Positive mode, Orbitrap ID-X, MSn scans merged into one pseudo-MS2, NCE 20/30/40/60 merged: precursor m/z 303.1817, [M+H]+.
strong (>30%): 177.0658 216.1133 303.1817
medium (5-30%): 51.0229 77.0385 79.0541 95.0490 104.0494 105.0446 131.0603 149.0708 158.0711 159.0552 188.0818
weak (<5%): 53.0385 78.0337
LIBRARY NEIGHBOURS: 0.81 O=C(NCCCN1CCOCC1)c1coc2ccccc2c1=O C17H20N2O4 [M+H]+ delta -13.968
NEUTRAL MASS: 302.1743
FORMULA: C16H22N4O2
SMILES: Cc1ccn2cc(C(=O)NCCCN3CCOCC3)nc2c1
